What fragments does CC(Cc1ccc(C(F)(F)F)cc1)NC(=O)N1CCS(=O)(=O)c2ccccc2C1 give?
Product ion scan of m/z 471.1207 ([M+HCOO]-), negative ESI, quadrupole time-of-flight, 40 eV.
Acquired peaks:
strong (>30%): 196.0437 [C9H10NO2S-] 132.0820 [C9H10N-]
medium (5-30%): 159.0430 [C8H6F3-]
weak (<5%): 130.0662 [C9H8N-]
